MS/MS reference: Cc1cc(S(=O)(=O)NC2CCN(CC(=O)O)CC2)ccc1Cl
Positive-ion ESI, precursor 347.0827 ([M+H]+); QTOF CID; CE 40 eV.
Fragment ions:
big peaks: 183.114, 149.077 [C5H13N2OS+], 142.087 [C7H12NO2+], 140.108, 114.092 [C6H12NO+], 111.092 [C6H11N2+], 96.081 [C6H10N+], 88.039 [C3H6NO2+]
Collision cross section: 186.2
